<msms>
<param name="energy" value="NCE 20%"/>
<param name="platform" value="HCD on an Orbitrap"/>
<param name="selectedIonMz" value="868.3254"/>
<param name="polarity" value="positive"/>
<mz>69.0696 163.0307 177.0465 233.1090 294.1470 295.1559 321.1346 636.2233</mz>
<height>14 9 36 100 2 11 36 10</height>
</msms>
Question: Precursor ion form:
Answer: [M+H]+
Question: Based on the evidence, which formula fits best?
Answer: C45H50ClN7O7S
Question: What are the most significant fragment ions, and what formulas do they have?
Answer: 233.1090 C15H18Cl+; 69.0696 C5H9+
Question: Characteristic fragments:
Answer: 69.0696 = prenyl cation
Question: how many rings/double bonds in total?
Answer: 24
Question: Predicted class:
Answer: Piperazines
Question: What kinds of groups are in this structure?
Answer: amide; tertiary amine; aniline nitrogen; nitro; sulfonamide; benzene ring; pyridine
Question: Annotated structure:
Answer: CC1(C)CCC(CN2CCN(c3ccc(C(=O)NS(=O)(=O)c4ccc(NCC5CCOCC5)c([N+](=O)[O-])c4)c(Oc4cnc5[nH]ccc5c4)c3)CC2)=C(c2ccc(Cl)cc2)C1
Question: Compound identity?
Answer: Venetoclax
